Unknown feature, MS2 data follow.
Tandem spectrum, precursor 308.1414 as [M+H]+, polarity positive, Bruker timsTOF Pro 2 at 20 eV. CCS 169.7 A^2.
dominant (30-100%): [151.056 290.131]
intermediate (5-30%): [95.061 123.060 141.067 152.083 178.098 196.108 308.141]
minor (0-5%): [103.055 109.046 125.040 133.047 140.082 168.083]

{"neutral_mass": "307.1332", "precursor_ion": "C15H19FN3O3+", "fragments": "290.131 C15H17FN3O2+; 151.056 C9H8FO+; 95.061 C5H7N2+", "neutral_losses": "H2O (water) to 290.131", "formula": "C15H18FN3O3", "rdbe": "8", "groups": "amide, alcohol, benzene ring, pyrazole, aryl fluoride", "smiles": "Cc1cnn(CC(=O)NCC(O)COc2ccc(F)cc2)c1"}
